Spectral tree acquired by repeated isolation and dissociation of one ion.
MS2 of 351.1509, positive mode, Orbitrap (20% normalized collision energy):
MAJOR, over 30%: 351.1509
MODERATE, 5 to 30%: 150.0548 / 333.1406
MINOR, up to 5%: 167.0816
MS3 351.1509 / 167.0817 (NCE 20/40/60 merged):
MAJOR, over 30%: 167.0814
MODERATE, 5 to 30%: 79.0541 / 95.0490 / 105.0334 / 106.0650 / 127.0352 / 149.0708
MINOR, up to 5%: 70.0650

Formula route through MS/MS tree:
C18H21F2N2O3+, minus C10H10F2O gives C8H11N2O2+
Name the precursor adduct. [M+H]+
Neutral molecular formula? C18H20F2N2O3
Structure, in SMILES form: CCc1cc(C(=O)NC(CC)C(O)c2c(F)cccc2F)cc(=O)[nH]1
